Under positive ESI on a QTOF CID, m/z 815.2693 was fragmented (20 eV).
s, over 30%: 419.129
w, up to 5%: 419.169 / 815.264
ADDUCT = [2M+Na]+
FORMULA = C21H18F2N4O2
